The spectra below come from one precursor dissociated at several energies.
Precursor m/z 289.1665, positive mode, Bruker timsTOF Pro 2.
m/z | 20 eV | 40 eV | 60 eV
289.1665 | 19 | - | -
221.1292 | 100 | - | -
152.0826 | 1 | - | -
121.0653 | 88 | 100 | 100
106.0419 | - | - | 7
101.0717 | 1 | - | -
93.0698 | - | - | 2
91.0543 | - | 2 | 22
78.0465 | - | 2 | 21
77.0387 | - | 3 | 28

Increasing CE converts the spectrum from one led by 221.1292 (C12H17N2O2+) to one led by 121.0653 (C8H9O+).
Ionized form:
[M+H]+
Dominant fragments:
221.1292 C12H17N2O2+, 121.0653 C8H9O+, 91.0543 C7H7+, 78.0465 C6H6+, 77.0387 C6H5+
Formula:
C15H20N4O2
Top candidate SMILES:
COc1ccc(CNC(=O)NCCCn2ccnc2)cc1
